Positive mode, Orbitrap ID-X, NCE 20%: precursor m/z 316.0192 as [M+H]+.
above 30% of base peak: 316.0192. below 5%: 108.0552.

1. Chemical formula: C13H10BrN5
2. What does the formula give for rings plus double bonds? 11
3. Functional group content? benzene ring; pyrimidine; aryl bromide
4. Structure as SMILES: Brc1ccc2ncnc(NCc3ncccn3)c2c1
